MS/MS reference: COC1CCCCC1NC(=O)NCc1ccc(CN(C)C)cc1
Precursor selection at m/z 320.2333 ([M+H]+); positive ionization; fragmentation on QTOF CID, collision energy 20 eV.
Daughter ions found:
- s (>30%): 130.123 [C7H16NO+], 191.118 [C11H15N2O+], 275.176 [C16H23N2O2+], 320.235 [C18H30N3O2+]
- m (5-30%): 81.070 [C6H9+], 98.097 [C6H12N+], 113.096 [C7H13O+], 120.081 [C8H10N+], 146.061 [C9H8NO+], 148.113 [C10H14N+], 243.150 [C15H19N2O+], 288.209 [C17H26N3O+]
